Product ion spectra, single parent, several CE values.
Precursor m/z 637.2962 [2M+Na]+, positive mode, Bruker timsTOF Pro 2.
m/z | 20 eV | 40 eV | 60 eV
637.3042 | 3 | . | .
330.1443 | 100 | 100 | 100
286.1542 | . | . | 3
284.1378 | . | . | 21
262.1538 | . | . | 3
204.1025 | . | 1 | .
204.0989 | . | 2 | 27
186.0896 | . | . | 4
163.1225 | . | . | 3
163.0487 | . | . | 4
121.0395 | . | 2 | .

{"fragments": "284.1378 C14H19N3NaO2+; 204.0989 C10H15NNaO2+", "formula": "C15H21N3O4", "smiles": "Cc1cc(NC(=O)CN2C(C(=O)O)CC3CCCCC32)no1"}
